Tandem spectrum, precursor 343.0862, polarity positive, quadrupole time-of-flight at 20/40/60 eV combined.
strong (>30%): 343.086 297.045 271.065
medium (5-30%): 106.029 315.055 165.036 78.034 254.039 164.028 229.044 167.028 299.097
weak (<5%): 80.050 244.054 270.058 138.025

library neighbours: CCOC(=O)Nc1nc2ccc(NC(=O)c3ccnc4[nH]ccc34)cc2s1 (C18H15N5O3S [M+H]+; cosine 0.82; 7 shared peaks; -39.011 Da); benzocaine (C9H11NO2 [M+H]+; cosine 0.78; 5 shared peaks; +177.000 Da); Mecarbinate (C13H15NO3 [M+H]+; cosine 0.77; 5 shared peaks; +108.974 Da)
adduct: [M+H]+
neutral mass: 342.0787
formula: C16H14N4O3S
fragments: 315.055 C14H11N4O3S+; 297.045 C14H9N4O2S+; 271.065 C13H11N4OS+; 254.039 C13H8N3OS+; 167.028 C7H7N2OS+; 164.028 C7H6N3S+; 106.029 C6H4NO+; 78.034 C5H4N+
smiles: n1cccc(C(=O)Nc2ccc3nc(NC(=O)OCC)sc3c2)c1
